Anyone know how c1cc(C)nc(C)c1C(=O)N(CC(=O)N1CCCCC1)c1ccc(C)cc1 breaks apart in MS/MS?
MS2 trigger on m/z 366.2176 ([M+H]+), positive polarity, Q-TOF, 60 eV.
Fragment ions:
M/Z | intensity
:--- | :---
77.0399 | 18
79.0555 | 19
91.0425 | 3
106.0660 | 100
120.0817 | 7
134.0610 | 29
